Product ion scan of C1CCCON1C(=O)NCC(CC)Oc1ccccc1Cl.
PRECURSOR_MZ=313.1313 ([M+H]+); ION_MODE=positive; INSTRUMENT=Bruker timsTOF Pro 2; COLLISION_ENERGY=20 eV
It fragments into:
86.061/0.02 (C4H8NO+)
88.076/0.06 (C4H10NO+)
114.055/0.10 (C5H8NO2+)
131.082/0.04 (C5H11N2O2+)
142.123/0.03
143.082/0.17 (C6H11N2O2+)
185.129/1.00 (C9H17N2O2+)
313.132/0.08 (C15H22ClN2O3+)
